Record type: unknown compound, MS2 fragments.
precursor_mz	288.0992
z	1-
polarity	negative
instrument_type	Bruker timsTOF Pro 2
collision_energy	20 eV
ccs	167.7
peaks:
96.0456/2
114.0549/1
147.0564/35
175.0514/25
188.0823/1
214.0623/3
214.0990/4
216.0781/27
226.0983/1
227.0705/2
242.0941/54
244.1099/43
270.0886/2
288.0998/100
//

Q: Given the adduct [M-H]-, what is the neutral mass? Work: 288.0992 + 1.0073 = 289.1065 Da.
10 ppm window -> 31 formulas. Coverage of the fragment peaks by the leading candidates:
C14H15N3O4 +0.8 ppm, 98%
C11H19ClF3NO2 +2.9 ppm, 56%
C9H16ClN7O2 +3.7 ppm, 35%
C7H20FN5O2S2 +7.7 ppm, 36%
Fragment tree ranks C14H15N3O4 first (+0.8 ppm, RDBE 9).
What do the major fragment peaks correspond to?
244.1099 C13H14N3O2-, loss of carbon dioxide (CO2)
242.0941 C13H12N3O2-, loss of formic acid (or H2O + CO) (CH2O2)
216.0781 C11H10N3O2-, loss of C3H4O2
214.0990 C12H12N3O-, loss of C2H2O3
175.0514 C9H7N2O2-, loss of C5H7NO2
147.0564 C8H7N2O-, loss of C6H7NO3
The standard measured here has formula C14H15N3O4 and structure Cn1c(=O)[nH]c2ccc(C(=O)N3CCCC3C(=O)O)cc21.
